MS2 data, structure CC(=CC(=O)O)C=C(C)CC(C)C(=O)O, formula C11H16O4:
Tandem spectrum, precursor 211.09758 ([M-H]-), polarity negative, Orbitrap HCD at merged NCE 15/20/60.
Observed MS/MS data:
<peaks>
<Peak productMz="111.04500" intensity="5" assignment="C6H7O2-"/>
<Peak productMz="167.10763" intensity="100" assignment="C10H15O2-"/>
<Peak productMz="211.09711" intensity="8" assignment="C11H15O4-"/>
</peaks>
